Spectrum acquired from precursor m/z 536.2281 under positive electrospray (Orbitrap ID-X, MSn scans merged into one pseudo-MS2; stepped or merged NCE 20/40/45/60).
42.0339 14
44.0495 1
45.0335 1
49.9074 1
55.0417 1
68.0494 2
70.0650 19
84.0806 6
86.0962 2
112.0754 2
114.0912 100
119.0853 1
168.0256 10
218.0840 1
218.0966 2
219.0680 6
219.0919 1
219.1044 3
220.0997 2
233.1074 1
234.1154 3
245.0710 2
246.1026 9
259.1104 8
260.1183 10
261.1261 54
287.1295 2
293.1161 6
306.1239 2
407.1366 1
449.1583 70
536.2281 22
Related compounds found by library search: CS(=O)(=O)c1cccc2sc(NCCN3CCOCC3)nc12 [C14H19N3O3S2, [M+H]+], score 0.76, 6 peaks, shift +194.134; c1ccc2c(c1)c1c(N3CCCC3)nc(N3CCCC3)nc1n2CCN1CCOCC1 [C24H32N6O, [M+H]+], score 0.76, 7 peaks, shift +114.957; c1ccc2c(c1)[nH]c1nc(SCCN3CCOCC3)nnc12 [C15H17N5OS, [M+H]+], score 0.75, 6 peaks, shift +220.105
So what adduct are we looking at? [M+H]+
Exact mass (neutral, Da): 535.2195
Assigned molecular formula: C29H28F3N5O2
Composition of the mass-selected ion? C29H29F3N5O2+
Double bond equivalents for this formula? 17
Identified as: AMG-47a
Please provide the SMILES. Cc1ccc(C(=O)Nc2cccc(C(F)(F)F)c2)cc1-c1ccc2nc(NCCN3CCOCC3)ncc2c1
